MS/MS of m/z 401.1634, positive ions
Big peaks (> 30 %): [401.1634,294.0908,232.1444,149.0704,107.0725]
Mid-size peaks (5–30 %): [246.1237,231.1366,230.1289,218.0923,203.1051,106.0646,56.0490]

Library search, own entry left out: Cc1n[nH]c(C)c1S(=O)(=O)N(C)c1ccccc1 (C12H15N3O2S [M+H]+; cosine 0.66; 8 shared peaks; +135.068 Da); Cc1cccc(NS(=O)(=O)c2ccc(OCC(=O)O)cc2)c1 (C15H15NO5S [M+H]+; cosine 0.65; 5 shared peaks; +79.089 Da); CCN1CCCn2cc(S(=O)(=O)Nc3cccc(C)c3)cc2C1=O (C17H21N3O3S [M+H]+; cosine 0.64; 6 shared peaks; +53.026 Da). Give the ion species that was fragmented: [M+H]+. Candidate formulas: C20H24N4O3S (-2.0 ppm), C12H23ClF2N8O3 (+2.9 ppm), C17H26Cl2N6O (+4.0 ppm), C22H25ClF4 (-4.9 ppm); 67 CHNOPSFCl formulas within 5 ppm. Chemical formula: C20H24N4O3S. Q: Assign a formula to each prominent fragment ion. 294.0908 C13H16N3O3S+; 232.1444 C13H18N3O+; 230.1289 C13H16N3O+; 203.1051 C11H13N3O+; 107.0725 C7H9N+; 106.0646 C7H8N+. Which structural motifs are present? aniline nitrogen, sulfonamide, benzene ring. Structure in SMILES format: Cc1ccc(NS(=O)(=O)c2c(-c3nc(C4CCC4)no3)c(C)n(C)c2C)cc1. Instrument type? Orbitrap ID-X. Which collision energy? stepped or merged NCE 20/30/60.
